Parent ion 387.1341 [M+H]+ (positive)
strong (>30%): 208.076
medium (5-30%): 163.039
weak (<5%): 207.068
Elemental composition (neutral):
C23H18N2O4
Peak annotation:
208.076 C14H10NO+; 163.039 C9H7O3+
Connectivity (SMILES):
c1cc(C(=O)NCc2ccc(-c3nc4ccccc4o3)cc2)cc2c1OCCO2
Instrument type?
Orbitrap ID-X
CE:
60% (normalized)
